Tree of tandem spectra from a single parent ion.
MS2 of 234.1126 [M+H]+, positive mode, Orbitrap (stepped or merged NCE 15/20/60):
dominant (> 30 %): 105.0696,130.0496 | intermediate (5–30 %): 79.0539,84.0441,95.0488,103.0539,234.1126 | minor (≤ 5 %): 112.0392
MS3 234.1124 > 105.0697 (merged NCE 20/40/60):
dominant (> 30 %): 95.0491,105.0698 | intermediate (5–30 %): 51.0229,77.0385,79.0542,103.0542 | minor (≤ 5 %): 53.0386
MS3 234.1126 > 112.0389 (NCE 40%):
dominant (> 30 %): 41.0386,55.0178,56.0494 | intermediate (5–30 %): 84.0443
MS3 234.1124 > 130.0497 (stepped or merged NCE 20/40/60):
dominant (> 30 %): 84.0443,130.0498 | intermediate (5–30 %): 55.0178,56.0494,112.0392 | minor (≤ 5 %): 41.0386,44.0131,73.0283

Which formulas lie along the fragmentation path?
C13H16NO3+ -(C5H7NO3)-> C8H9+
C13H16NO3+ -(C8H10O)-> C5H6NO2+
C13H16NO3+ -(C8H8)-> C5H8NO3+
{"formula": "C13H15NO3", "smiles": "CC(c1ccccc1)N1CC(C(=O)O)CC1=O"}
